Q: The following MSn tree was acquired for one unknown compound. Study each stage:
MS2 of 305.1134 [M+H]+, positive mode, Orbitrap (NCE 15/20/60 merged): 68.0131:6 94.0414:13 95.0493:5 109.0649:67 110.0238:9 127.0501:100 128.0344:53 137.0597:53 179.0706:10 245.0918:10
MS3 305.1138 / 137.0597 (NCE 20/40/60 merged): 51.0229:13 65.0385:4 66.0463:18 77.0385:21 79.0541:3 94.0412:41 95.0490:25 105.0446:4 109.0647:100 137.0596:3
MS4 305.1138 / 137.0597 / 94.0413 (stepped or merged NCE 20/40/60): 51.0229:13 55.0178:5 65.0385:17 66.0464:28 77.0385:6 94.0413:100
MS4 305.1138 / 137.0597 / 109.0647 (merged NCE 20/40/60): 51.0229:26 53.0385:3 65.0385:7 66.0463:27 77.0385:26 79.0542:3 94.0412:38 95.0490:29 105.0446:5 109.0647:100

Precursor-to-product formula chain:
C15H17N2O5+, minus C7H8N2O3 gives C8H9O2+, minus C2H3O gives C6H6O+
C15H17N2O5+, minus C7H8N2O3 gives C8H9O2+, minus CO gives C7H9O+
FORMULA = C15H16N2O5
SMILES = COc1cccc(C(CC(=O)O)NC(=O)c2ncoc2C)c1
